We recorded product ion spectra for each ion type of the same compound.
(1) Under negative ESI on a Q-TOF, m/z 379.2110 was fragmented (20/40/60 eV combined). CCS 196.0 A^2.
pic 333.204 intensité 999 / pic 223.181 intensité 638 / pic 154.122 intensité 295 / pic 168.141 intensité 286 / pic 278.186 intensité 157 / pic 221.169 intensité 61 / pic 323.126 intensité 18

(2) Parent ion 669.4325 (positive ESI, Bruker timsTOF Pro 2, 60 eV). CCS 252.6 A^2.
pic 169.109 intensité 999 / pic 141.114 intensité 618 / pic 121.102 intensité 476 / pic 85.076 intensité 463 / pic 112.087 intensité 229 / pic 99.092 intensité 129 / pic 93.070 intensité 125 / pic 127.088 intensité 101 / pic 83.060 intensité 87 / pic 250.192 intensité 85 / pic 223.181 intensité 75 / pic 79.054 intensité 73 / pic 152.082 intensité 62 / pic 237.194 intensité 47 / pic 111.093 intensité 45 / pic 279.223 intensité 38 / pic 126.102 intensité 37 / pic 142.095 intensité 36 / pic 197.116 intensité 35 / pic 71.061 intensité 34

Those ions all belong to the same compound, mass 334.2128 from 379.2110 as [M+HCOO]-, 334.2126 from 669.4325 as [2M+H]+.
Neutral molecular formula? C16H26N6O2. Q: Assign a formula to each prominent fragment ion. from the [2M+H]+ precursor, 127.088 C6H11N2O+, 121.102 C9H13+, 99.092 C5H11N2+, 93.070 C7H9+, 85.076 C4H9N2+. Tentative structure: C(CC(=O)N1CCN(C(=O)Cn2cnnn2)CC1)C1CCCCC1.
